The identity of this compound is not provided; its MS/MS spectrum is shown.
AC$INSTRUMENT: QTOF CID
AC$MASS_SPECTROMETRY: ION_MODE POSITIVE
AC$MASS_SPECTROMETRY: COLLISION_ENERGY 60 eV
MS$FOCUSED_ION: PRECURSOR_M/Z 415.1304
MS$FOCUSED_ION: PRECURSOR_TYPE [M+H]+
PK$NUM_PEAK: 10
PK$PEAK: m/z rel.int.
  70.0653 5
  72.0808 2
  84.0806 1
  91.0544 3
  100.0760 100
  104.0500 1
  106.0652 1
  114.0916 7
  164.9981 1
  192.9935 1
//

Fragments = 114.0916 C6H12NO+, 100.0760 C5H10NO+, 70.0653 C4H8N+
Diagnostic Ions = 100.0760 = methylene-morpholinium
Formula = C19H21F3N2O3S
Rdbe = 9
Groups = tertiary amine, aniline nitrogen, sulfonamide, benzene ring, morpholine, trifluoromethyl
Smiles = O=S(=O)(c1ccc(C(F)(F)F)cc1)N(CCN1CCOCC1)c1ccccc1
